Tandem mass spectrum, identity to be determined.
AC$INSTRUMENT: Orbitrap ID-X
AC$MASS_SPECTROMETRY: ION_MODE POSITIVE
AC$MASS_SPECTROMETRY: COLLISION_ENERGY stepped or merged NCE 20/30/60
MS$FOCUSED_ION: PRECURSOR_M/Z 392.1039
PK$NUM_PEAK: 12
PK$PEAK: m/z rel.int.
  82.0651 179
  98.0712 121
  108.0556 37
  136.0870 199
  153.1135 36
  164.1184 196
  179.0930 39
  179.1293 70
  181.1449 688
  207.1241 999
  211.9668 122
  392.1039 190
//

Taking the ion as [M+H]+, the neutral mass is 392.1039 - 1.0073 = 391.0966 Da.
Accurate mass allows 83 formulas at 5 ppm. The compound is C18H19Cl2N5O (-0.1 ppm, 11 rings plus double bonds).
My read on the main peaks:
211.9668 C9H4Cl2NO+, loss of C9H16N4
207.1241 C10H15N4O+, loss of C8H5Cl2N
181.1449 C9H17N4+, loss of C9H3Cl2NO
179.1293 C9H15N4+, loss of C9H5Cl2NO
179.0930 C8H11N4O+, loss of C10H9Cl2N
164.1184 C9H14N3+, loss of C9H6Cl2N2O
136.0870 C7H10N3+, loss of C11H10Cl2N2O
98.0712 C4H8N3+, loss of C14H12Cl2N2O
82.0651 C5H8N+, loss of C13H12Cl2N4O
Substructures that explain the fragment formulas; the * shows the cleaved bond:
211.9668 *C(=O)c1cc2c(Cl)c(Cl)ccc2[nH]1
207.1241 *C(=O)N1CCC(c2nncn2CC)CC1
181.1449 *N1CCC(c2nncn2CC)CC1
179.1293 *N1CCC(c2nncn2CC)CC1
The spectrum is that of 4,5-dichloro-2-[4-(4-ethyl-4H-1,2,4-triazol-3-yl)piperidine-1-carbonyl]-1H-indole, C18H19Cl2N5O, SMILES CCn1cnnc1C1CCN(C(=O)c2cc3c(Cl)c(Cl)ccc3[nH]2)CC1.
